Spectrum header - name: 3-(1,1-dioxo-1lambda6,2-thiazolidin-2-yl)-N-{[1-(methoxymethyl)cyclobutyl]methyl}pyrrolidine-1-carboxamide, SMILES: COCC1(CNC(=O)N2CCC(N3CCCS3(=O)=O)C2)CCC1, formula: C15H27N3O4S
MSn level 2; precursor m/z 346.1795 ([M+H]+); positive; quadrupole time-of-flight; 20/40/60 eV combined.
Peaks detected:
ProductMz	rel. int.	Annotation
191.0852	100
346.1800	74	C15H28N3O4S+
217.0645	28	C8H13N2O3S+
174.0586	23	C7H12NO2S+
70.0652	21	C4H8N+
314.1535	16	C14H24N3O3S+
189.0332	11	C6H9N2O3S+
